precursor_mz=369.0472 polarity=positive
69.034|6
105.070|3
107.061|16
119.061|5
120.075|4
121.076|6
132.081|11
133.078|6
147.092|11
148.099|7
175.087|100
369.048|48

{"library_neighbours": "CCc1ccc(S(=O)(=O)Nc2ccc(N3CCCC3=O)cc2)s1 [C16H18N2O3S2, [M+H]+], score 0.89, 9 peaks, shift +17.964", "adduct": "[M+H]+", "formula": "C16H14ClFN2O3S", "fragments": "147.092 C9H11N2+; 132.081 C9H10N+; 121.076 C7H9N2+; 107.061 C6H7N2+; 69.034 C4H5O+", "rdbe": "10", "smiles": "O=C1CCCN1c1ccc(NS(=O)(=O)c2ccc(F)c(Cl)c2)cc1", "instrument": "Bruker timsTOF Pro 2", "collision_energy": "20/40/60 eV combined", "ccs": "186.3"}
